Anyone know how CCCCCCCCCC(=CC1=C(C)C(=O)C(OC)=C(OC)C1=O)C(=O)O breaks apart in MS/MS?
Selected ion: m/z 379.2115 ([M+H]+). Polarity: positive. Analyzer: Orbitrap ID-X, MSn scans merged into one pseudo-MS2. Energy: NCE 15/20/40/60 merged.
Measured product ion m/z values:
	303.1963 / 100
	121.0647 / 56
	191.0705 / 41
	361.2025 / 32
	249.0760 / 31
	181.0863 / 26
	197.0813 / 26
	175.0393 / 20
